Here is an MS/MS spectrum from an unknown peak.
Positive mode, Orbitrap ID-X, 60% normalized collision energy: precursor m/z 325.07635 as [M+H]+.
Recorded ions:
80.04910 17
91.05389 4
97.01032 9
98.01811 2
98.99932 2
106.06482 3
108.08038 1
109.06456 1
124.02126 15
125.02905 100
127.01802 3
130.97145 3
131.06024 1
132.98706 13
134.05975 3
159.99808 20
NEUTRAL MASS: 324.0699
PRECURSOR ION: C15H18ClN2O2S+
FRAGMENTS: 159.99808 C6H7ClNS+; 132.98706 C5H6ClS+; 130.97145 C5H4ClS+; 125.02905 C6H7NS+; 124.02126 C6H6NS+; 106.06482 C7H8N+; 97.01032 C5H5S+; 91.05389 C7H7+
FORMULA: C15H17ClN2O2S
RDBE: 8
GROUPS: methoxy; urea; benzene ring; thiophene; aryl chloride
SMILES: COC(CNC(=O)Nc1ccccc1C)c1ccc(Cl)s1
